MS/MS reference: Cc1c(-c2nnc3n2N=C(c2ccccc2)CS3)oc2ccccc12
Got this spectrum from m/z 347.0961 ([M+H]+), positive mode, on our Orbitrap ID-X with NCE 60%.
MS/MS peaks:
Tall (> 30 %): 59.990, 131.049 [C9H7O+], 157.052, 158.060, 216.035, 244.054 [C12H10N3OS+]. Medium (5–30 %): 43.029, 87.001, 91.054 [C7H7+], 103.054 [C8H7+], 104.049 [C7H6N+], 146.060, 156.044, 172.063, 185.071, 200.082 [C11H10N3O+].
